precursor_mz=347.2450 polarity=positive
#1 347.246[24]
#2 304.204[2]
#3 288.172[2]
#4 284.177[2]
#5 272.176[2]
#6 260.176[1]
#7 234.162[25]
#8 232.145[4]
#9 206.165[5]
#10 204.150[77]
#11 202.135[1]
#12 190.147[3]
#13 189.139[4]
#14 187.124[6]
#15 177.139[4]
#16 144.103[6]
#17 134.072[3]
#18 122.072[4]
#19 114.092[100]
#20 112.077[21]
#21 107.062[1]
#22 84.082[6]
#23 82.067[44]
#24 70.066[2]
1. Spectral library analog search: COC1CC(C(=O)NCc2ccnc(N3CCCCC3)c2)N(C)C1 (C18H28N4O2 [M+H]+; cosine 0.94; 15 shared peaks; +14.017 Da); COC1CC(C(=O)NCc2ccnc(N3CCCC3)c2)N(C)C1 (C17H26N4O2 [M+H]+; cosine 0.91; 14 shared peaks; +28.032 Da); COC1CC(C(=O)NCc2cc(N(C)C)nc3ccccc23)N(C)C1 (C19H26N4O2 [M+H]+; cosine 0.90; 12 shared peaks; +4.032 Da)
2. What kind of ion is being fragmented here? [M+H]+
3. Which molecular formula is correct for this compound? C19H30N4O2
4. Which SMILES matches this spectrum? COC1CC(C(=O)NCc2ccnc(N3CCCCCC3)c2)N(C)C1
5. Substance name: (2S,4S)-N-{[2-(azepan-1-yl)pyridin-4-yl]methyl}-4-methoxy-1-methylpyrrolidine-2-carboxamide
6. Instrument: Bruker timsTOF Pro 2
7. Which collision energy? 40 eV
8. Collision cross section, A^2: 186.2
